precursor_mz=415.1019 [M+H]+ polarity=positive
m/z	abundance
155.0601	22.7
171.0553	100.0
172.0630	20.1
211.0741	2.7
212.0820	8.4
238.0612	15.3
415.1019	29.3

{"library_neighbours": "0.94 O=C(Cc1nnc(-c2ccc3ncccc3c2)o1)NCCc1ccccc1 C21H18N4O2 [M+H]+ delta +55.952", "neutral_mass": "414.0940", "candidate_formulas": "C23H15FN4OS (-1.1 ppm), C16H22Cl2F6O (-1.4 ppm), C20H13F3N4O3 (+1.6 ppm), C23H12F2N4O2 (+4.3 ppm); 127 CHNOPSFCl formulas within 5 ppm", "formula": "C20H13F3N4O3", "fragments": "238.0612 C13H8N3O2+; 212.0820 C12H10N3O+", "smiles": "O=C(Cc1nnc(-c2ccc3ncccc3c2)o1)Nc1ccc(OC(F)(F)F)cc1", "instrument": "Orbitrap ID-X", "collision_energy": "45% (normalized)"}
